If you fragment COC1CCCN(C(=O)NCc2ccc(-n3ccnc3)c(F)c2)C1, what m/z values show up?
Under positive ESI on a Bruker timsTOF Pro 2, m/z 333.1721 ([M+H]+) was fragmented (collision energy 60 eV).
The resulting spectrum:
over 30%: 176.075, 218.073. 5 to 30%: 148.056, 156.068, 162.059, 175.067. up to 5%: 108.037, 128.050, 129.058, 135.048, 155.061, 163.066, 177.046.
CCS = 188.1
